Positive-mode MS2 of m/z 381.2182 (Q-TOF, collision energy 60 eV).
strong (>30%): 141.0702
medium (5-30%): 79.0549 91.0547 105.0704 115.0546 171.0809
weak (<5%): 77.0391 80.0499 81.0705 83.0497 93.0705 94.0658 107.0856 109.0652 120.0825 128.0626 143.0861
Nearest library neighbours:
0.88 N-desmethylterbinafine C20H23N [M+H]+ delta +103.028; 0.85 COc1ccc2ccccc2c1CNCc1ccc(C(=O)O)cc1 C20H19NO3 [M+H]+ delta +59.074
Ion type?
[M+H]+
Mass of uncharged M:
380.2100
Candidate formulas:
C16H28N8OS (+0.6 ppm), C23H28N2O3 (+2.4 ppm), C18H28F4N2O2 (+5.9 ppm); 52 CHNOPSFCl formulas within 10 ppm
Molecular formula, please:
C23H28N2O3
Exercise: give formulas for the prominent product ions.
171.0809 C12H11O+, 141.0702 C11H9+, 115.0546 C9H7+, 91.0547 C7H7+, 79.0549 C6H7+
Top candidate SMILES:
COc1ccc2ccccc2c1CNC(=O)N1CC2(CCOCC2)C1C1CC1
Putative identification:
1-cyclopropyl-N-[(2-methoxynaphthalen-1-yl)methyl]-7-oxa-2-azaspiro[3.5]nonane-2-carboxamide
